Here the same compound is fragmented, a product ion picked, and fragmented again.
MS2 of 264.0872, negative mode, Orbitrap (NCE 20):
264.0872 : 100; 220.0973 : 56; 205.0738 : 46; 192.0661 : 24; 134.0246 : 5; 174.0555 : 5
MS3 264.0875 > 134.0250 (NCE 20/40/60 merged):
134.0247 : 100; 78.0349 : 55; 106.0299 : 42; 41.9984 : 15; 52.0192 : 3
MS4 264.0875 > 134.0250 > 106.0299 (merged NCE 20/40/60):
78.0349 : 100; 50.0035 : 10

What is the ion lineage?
C13H14NO5- -(C6H10O3)-> C7H4NO2- -(CO)-> C6H4NO-
Question: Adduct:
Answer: [M-H]-
Question: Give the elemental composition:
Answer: C13H15NO5
Question: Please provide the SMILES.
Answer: COc1ccc(NC(=O)C2CCCO2)c(C(=O)O)c1
Question: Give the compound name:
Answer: 5-methoxy-2-[(2S)-oxolane-2-amido]benzoic acid
